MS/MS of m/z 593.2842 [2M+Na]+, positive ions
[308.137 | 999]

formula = C16H19N3O2
fragments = 308.137 C16H19N3NaO2+
instrument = Bruker timsTOF Pro 2
collision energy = 20 eV
ccs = 248.2
